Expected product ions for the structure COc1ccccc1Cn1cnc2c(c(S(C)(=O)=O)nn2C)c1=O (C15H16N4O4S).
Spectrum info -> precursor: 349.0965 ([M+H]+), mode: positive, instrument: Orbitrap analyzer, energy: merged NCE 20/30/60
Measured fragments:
big peaks	91.054	121.064
mid-size peaks	93.070	109.064
small peaks	65.038	107.049	119.060
